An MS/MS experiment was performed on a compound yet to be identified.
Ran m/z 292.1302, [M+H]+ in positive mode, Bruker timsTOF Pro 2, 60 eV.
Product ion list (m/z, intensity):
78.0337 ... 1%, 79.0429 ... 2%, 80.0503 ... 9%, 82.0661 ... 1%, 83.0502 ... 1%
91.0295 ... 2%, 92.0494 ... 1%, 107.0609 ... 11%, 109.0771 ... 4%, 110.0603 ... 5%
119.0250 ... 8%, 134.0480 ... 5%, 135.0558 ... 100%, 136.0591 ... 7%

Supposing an [M+H]+ ion, M works out to 292.1302 - 1.0073 = 291.1229 Da.
Elemental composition C14H17N3O4 (+3.5 ppm, RDBE 8), picked from 25 formulas within 10 ppm.
Product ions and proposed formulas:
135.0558 C7H7N2O+, loss of C7H11NO3
134.0480 C7H6N2O+, loss of C7H12NO3
119.0250 C6H3N2O+, loss of C8H15NO3
110.0603 C6H8NO+, loss of C8H10N2O3
109.0771 C6H9N2+, loss of C8H9NO4
107.0609 C6H7N2+, loss of C8H11NO4
80.0503 C5H6N+, loss of C9H12N2O4
Pretty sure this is Cc1cnccc1NC(=O)N1CC2COCC2(C(=O)O)C1 - formula checks out as C14H17N3O4.
